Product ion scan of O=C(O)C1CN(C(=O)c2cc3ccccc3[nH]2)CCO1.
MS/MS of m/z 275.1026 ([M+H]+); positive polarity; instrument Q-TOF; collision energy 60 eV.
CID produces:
above 30% of base peak: 89.039 116.050 [C8H6N+]
5-30%: 144.045 [C9H6NO+]
Ion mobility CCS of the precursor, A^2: 160.0
